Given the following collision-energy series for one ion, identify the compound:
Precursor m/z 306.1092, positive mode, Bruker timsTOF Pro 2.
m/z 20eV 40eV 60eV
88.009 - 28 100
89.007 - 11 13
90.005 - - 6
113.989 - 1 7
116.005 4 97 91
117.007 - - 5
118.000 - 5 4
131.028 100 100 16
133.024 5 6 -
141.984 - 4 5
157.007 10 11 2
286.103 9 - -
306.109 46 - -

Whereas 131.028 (C4H7N2OS+) is the most intense fragment under gentle conditions, 88.009 (C2H4N2S+) prevails under harsh ones.
Q: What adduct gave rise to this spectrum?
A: [M+H]+
Q: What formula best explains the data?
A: C12H17F2N3O2S
Q: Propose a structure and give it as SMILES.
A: COc1cnc(NC(=O)NCCC2CCC(F)(F)C2)s1
Q: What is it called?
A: 1-[2-(3,3-difluorocyclopentyl)ethyl]-3-(5-methoxy-1,3-thiazol-2-yl)urea
